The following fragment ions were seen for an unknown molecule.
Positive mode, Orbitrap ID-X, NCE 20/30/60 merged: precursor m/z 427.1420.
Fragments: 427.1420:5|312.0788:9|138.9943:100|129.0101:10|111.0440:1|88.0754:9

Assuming [M+H]+, subtracting the adduct gives 427.1420 - 1.0073 = 426.1347 Da for the neutral.
Candidates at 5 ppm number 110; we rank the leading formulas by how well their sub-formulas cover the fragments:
C23H23ClN2O4 +0.2 ppm, 100%
C22H23N2O5P +0.6 ppm, 100%
C18H20F2N4O6 -0.9 ppm, 100%
Same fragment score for C23H23ClN2O4 and C22H23N2O5P; reported formula C23H23ClN2O4 (error +0.2 ppm, RDBE 13).
Proposed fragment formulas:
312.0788 C18H15ClNO2+, loss of C5H9NO2
138.9943 C7H4ClO+, loss of C16H20N2O3
88.0754 C4H10NO+, loss of C19H14ClNO3
Fragments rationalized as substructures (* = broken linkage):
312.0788 *Cc1c(C)n(C(=O)c2ccc(Cl)cc2)c2ccc(OC)cc12
138.9943 *C(=O)c1ccc(Cl)cc1
88.0754 *N1CCOCC1
What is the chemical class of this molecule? Benzoylindoles
ID: COc1ccc2c(c1)c(CC(=O)N1CCOCC1)c(C)n2C(=O)c1ccc(Cl)cc1  FORMULA: C23H23ClN2O4
